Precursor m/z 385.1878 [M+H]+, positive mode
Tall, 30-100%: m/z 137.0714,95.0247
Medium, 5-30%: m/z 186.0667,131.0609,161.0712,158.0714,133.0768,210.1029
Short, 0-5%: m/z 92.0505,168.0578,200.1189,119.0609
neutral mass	384.1798
formula	C20H24N4O4
fragments	210.1029 C13H12N3+; 186.0667 C10H8N3O+; 161.0712 C9H9N2O+; 158.0714 C9H8N3+; 137.0714 C7H9N2O+; 133.0768 C8H9N2+; 131.0609 C8H7N2+; 95.0247 C4H3N2O+
rdbe	11
groups	carboxylic acid, amide, benzene ring, piperidine, pyrazole
smiles	CC(C)n1ccc(C(=O)Nc2cccc(C(=O)N3CCCCC3C(=O)O)c2)n1
instrument	Bruker timsTOF Pro 2
collision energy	60 eV
ccs	201.3
